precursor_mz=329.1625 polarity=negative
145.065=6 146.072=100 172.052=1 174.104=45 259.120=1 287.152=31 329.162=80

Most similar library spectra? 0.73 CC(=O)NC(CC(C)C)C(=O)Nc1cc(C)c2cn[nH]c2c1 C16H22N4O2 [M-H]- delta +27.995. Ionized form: [M-H]-. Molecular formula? C17H22N4O3. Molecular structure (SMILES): CCn1c(NC(=O)C2CC(O)CN2C(C)=O)nc2cc(C)ccc21. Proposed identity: (2R,4R)-1-acetyl-N-(1-ethyl-5-methyl-1H-1,3-benzodiazol-2-yl)-4-hydroxypyrrolidine-2-carboxamide. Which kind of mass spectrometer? Bruker timsTOF Pro 2. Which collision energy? stepped 20/40/60 eV. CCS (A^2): 182.2.
